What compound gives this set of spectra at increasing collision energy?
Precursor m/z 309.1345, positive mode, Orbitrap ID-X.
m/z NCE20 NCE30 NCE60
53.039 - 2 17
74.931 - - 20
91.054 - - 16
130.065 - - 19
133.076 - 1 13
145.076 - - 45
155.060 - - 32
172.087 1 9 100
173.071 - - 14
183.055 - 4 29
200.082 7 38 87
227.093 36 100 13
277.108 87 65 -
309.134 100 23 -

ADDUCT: [M+H]+
FRAGMENTS: 277.108 C16H13N4O+, 227.093 C12H11N4O+, 91.054 C7H7+, 53.039 C4H5+
FORMULA: C17H16N4O2
SMILES: COCC#CCn1cnc2c(cnn2-c2ccc(C)cc2)c1=O
NAME: 5-(4-methoxybut-2-yn-1-yl)-1-(4-methylphenyl)-1H,4H,5H-pyrazolo[3,4-d]pyrimidin-4-one
